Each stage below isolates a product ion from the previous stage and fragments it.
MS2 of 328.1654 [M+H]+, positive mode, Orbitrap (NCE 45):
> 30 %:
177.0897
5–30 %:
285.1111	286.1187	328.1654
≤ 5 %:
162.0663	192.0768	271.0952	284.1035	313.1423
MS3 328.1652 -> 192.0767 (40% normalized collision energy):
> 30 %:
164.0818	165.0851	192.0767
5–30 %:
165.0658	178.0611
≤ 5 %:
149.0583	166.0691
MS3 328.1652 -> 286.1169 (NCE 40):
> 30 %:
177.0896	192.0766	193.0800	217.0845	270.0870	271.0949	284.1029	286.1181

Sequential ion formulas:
C18H22N3O3+ -(C9H12O)-> C9H10N3O2+
C18H22N3O3+ -(C3H6)-> C15H16N3O3+
formula: C18H21N3O3
smiles: CCCOc1cccc(Oc2cc3c(cc2N)n(C)c(=O)n3C)c1
